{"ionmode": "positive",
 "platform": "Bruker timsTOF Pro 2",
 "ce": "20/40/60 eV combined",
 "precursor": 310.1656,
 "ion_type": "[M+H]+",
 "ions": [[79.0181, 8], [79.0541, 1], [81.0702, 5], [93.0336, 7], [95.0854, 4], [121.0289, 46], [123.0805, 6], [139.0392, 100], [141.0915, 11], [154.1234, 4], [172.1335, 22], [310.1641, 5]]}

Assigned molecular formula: C16H23NO5. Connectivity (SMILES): O1C(C)CCC1CCC(=O)N(C)Cc1cc(C(=O)O)c(C)o1.
